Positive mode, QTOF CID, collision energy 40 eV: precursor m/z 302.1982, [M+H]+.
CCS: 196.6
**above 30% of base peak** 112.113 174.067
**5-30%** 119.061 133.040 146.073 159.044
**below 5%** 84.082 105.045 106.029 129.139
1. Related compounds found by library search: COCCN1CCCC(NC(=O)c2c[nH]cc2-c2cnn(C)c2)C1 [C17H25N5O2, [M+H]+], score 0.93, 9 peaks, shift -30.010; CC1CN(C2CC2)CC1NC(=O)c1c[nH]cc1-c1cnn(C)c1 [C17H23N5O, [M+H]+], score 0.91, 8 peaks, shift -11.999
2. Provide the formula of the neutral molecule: C16H23N5O
3. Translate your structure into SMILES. CCN1CCCC(NC(=O)c2c[nH]cc2-c2cnn(C)c2)C1
